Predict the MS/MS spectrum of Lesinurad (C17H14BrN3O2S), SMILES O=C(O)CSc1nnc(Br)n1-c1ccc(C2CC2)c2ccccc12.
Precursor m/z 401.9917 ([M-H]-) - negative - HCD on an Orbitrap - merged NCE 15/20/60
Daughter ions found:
(78.918, 78)
(176.900, 100)
(343.984, 2)
(358.000, 21)
(401.990, 2)
